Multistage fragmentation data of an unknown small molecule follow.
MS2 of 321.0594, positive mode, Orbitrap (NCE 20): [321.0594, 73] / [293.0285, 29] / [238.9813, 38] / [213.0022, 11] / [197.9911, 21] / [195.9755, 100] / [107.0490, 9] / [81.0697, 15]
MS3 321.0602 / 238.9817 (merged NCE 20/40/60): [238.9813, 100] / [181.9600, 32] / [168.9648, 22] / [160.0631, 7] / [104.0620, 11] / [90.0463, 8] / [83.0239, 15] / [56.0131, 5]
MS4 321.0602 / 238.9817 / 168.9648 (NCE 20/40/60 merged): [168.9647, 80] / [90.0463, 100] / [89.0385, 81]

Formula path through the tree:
C15H18BrN2O+, minus C6H10 gives C9H8BrN2O+
{"adduct": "[M+H]+", "formula": "C15H17BrN2O", "smiles": "CC(=NNC(=O)C1CC12CCC2)c1ccc(Br)cc1"}
